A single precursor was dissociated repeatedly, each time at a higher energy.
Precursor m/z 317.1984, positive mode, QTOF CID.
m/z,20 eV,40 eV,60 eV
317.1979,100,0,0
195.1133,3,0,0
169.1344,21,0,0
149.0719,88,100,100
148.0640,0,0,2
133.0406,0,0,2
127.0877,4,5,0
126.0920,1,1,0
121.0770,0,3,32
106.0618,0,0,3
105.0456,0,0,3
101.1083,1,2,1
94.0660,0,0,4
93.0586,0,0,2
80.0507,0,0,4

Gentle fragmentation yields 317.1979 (C17H25N4O2+) as the main ion, while stronger fragmentation makes 149.0719 (C8H9N2O+) the main ion.
Ion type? [M+H]+. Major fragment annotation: 169.1344 C9H17N2O+, 149.0719 C8H9N2O+, 121.0770 C7H9N2+. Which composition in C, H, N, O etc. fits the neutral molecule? C17H24N4O2. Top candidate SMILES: N(C(=O)N1CCCN(C(=O)C2CC2)CC1)c1ccc(C)nc1C. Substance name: 4-cyclopropanecarbonyl-N-(2,6-dimethylpyridin-3-yl)-1,4-diazepane-1-carboxamide.
